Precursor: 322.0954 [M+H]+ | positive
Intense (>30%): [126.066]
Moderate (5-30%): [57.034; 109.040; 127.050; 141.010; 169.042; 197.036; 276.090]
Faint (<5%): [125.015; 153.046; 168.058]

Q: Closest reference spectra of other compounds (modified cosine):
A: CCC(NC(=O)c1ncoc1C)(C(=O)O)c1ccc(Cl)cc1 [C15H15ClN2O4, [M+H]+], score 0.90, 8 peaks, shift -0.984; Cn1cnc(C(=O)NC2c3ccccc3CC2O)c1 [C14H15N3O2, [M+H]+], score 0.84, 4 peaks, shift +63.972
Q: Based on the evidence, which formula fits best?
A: C15H16ClN3O3
Q: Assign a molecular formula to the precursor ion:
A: C15H17ClN3O3+
Q: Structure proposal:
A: c1cc(Cl)ccc1C(CC)(NC(=O)c1cc(C)[nH]n1)C(=O)O
Q: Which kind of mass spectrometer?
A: Orbitrap ID-X
Q: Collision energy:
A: NCE 15
